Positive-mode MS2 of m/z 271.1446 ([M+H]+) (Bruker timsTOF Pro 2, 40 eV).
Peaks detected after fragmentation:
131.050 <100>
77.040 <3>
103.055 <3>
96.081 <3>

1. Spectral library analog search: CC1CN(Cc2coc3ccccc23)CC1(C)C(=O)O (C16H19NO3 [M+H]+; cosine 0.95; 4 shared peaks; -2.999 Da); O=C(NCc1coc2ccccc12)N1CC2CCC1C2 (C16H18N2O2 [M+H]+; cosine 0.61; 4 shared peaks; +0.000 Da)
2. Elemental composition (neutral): C16H18N2O2
3. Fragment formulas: 131.050 C9H7O+; 77.040 C6H5+
4. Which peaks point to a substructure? 77.040 = phenyl
5. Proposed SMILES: c1cc(CNC(=O)C(C#N)(CC)CC)c2ccoc2c1
